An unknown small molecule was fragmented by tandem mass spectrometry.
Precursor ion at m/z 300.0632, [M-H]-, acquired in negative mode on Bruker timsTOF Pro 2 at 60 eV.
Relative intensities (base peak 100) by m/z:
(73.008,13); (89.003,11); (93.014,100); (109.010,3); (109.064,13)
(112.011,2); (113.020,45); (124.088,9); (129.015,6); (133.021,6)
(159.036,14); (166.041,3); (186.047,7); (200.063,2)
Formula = C12H13F2N3O2S
Smiles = Cc1nn(C)c(NS(=O)(=O)c2cc(F)ccc2F)c1C
